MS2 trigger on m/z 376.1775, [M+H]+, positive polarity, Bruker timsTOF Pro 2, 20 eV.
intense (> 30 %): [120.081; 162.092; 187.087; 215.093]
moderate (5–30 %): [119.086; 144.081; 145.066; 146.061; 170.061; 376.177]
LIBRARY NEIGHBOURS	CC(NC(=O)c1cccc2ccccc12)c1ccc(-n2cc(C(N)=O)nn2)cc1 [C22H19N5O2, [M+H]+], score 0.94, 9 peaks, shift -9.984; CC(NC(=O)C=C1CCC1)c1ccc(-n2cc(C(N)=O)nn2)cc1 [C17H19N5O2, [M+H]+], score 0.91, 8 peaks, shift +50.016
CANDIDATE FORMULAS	C21H21N5O2 (+1.9 ppm), C15H28F3NO4S (+3.0 ppm), C13H31ClN3O5P (+3.3 ppm), C15H23F2N5O4 (-4.2 ppm); 71 CHNOPSFCl formulas within 10 ppm
FORMULA	C21H21N5O2
FRAGMENTS	215.093 C11H11N4O+, 170.061 C11H8NO+, 162.092 C10H12NO+, 146.061 C9H8NO+, 145.066 C10H9O+, 144.081 C10H10N+, 120.081 C8H10N+, 119.086 C9H11+
RDBE	14
SMILES	CC(NC(=O)c1ccc2c(c1)CCC2)c1ccc(-n2cc(C(N)=O)nn2)cc1
